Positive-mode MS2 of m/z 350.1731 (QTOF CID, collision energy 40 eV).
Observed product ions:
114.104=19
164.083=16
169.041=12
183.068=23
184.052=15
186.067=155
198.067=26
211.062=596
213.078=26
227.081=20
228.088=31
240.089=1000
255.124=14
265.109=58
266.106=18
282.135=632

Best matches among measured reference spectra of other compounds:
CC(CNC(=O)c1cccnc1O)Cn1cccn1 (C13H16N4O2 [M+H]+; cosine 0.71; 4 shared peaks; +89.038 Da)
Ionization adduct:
[M+H]+
Molecule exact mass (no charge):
349.1651
Candidate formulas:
C15H28FN3OS2 (+0.1 ppm), C18H19N7O (+2.0 ppm), C18H24FN3OS (+9.8 ppm); 50 CHNOPSFCl formulas within 10 ppm
Elemental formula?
C18H19N7O
Precursor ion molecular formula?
C18H20N7O+
For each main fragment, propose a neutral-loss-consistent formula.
282.135 C15H16N5O+; 265.109 C15H13N4O+; 240.089 C12H10N5O+; 228.088 C11H10N5O+; 211.062 C11H7N4O+
Index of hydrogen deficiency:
13
Candidate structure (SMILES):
CC(CNc1nc2c(cnn2-c2ccccc2)c(=O)[nH]1)Cn1ccnc1
Proposed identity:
6-{[3-(1H-imidazol-1-yl)-2-methylpropyl]amino}-1-phenyl-1H,4H,5H-pyrazolo[3,4-d]pyrimidin-4-one
